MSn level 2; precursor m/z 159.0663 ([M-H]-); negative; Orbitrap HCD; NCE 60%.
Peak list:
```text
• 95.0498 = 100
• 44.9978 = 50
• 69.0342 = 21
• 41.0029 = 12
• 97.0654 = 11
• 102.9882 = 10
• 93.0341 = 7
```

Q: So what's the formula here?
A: C7H12O4
Q: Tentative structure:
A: O=C(O)CCCCCC(=O)O
Q: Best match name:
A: pimelic acid
